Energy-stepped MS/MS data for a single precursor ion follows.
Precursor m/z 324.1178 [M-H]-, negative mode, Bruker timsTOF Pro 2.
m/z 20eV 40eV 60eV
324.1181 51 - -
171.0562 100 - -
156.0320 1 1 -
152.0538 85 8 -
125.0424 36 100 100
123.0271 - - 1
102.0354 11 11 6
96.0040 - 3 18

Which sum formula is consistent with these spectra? C18H19N3OS. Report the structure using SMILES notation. CC(NC(=O)c1scnc1C1CCCC1)c1ccc(C#N)cc1.
